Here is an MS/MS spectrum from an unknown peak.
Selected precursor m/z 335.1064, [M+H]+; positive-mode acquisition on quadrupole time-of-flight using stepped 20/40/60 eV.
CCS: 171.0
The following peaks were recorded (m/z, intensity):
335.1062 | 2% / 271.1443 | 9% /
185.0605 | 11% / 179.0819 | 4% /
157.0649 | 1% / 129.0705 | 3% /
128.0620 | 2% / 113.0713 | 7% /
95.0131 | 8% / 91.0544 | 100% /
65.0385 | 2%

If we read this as [M+H]+, the neutral should be 335.1064 - 1.0073 = 334.0991 Da.
Mass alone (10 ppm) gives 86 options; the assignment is C16H18N2O4S, error +1.2 ppm, RDBE 9.
Interpreting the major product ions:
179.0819 C9H11N2O2+, loss of C7H8O2S
113.0713 C5H9N2O+, loss of C11H10O3S
95.0131 C5H3O2+, loss of C11H16N2O2S
91.0544 C7H7+, loss of C9H12N2O4S; benzyl/tropylium
Substructures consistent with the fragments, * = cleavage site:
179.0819 *N1CCN(C(=O)c2ccoc2)CC1
113.0713 *C(=O)N1CCN(*)CC1
95.0131 *C(=O)c1ccoc1
91.0544 *Cc1ccccc1
Compound: O=C(c1ccoc1)N1CCN(S(=O)(=O)Cc2ccccc2)CC1; Formula: C16H18N2O4S
